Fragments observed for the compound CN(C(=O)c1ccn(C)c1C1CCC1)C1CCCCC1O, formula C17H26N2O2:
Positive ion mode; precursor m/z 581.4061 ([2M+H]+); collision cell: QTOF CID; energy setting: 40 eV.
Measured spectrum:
* (112.113 2)
* (136.112 9)
* (156.104 3)
* (162.092 47)
* (291.207 100)
Ion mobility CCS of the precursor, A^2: 237.6
